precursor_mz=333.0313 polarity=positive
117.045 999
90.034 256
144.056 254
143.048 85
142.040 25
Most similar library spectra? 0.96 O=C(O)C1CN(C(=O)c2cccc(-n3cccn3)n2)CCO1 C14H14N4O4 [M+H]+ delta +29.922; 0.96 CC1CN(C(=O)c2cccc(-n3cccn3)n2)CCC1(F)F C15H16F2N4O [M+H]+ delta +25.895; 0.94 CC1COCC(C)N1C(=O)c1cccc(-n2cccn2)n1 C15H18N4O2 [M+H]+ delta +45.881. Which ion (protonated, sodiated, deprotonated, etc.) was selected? [M+H]+. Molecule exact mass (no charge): 332.0232. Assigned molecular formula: C15H10Cl2N4O. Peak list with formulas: 144.056 C8H6N3+; 90.034 C6H4N+. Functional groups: amide; benzene ring; pyridine; pyrazole; aryl chloride. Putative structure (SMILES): O=C(Nc1cc(Cl)ccc1Cl)c1cccc(-n2cccn2)n1. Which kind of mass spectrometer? Bruker timsTOF Pro 2. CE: 60 eV. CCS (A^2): 175.1.
